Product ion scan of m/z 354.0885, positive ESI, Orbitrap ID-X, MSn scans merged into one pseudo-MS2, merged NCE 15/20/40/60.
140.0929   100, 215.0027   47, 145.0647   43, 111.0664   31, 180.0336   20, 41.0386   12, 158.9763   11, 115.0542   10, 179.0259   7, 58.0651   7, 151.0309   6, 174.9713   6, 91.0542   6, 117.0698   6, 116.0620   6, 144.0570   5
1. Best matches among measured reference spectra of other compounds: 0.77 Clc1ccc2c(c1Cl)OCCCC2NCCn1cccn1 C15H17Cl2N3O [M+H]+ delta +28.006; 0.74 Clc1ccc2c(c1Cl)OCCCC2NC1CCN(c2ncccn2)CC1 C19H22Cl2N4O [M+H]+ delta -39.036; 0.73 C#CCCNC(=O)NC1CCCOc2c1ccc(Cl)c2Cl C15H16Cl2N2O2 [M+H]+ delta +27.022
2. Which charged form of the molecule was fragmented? [M+H]+
3. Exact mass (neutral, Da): 353.0810
4. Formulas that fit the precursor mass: C18H12FN3O4 (+0.1 ppm), C15H17Cl2N5O (+0.6 ppm), C10H14ClF2N7O3 (-0.7 ppm), C19H8FN7 (-3.7 ppm); 54 CHNOPSFCl formulas within 5 ppm
5. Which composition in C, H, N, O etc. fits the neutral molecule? C15H17Cl2N5O
6. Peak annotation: 215.0027 C10H9Cl2O+, 145.0647 C10H9O+, 140.0929 C5H10N5+
7. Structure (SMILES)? N(Cc1nnnn1C1CC1)C1CCCOc2c1ccc(Cl)c2Cl
